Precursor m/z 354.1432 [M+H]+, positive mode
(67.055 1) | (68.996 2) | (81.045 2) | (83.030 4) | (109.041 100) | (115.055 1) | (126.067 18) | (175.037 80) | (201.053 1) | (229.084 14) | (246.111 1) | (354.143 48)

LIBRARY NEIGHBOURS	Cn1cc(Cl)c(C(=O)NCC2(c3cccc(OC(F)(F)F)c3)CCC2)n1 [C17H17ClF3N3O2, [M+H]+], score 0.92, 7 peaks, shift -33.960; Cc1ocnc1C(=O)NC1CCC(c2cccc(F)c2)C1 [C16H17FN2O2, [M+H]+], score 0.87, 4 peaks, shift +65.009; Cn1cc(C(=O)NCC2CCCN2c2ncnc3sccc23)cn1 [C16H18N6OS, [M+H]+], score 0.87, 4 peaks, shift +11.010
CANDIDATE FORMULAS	C10H18F3N9S (+0.4 ppm), C8H20F4N7O2P (+2.0 ppm), C17H18F3N3O2 (+2.3 ppm), C12H19ClF3N7 (+4.7 ppm), C8H22ClF2N7O4 (-8.7 ppm); 68 CHNOPSFCl formulas within 10 ppm
FORMULA	C17H18F3N3O2
FRAGMENTS	229.084 C12H12F3O+, 175.037 C8H6F3O+, 126.067 C5H8N3O+
SMILES	Cc1c[nH]nc1C(=O)NCC1(c2cccc(OC(F)(F)F)c2)CCC1
INSTRUMENT	Bruker timsTOF Pro 2
COLLISION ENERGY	stepped 20/40/60 eV
CCS	175.5
